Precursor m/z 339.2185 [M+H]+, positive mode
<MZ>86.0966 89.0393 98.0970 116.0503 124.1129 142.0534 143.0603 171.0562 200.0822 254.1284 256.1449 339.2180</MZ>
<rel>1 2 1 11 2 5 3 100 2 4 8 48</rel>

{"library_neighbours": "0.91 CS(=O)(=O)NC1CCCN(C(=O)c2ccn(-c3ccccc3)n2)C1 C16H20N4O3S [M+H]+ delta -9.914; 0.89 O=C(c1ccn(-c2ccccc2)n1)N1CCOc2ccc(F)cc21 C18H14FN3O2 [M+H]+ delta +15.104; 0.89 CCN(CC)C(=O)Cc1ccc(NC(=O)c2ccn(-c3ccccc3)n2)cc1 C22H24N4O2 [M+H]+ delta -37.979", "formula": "C20H26N4O", "neutral_losses": "C5H11N (piperidine) to 254.1284", "smiles": "c1ccccc1-n1ccc(C(=O)N2CCC(N3CCCCC3)CC2)n1", "instrument": "Bruker timsTOF Pro 2", "collision_energy": "20/40/60 eV combined", "ccs": "176.1"}
